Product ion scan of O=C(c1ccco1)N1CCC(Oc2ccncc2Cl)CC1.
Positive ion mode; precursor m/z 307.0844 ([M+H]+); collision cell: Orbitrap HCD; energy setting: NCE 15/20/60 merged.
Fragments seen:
TALL, 30-100%	95.0124 [C5H3O2+], 178.0863 [C10H12NO2+]
MEDIUM, 5-30%	130.0052 [C5H5ClNO+], 124.0390 [C6H6NO2+]
SHORT, 0-5%	67.0539 [C5H7+]
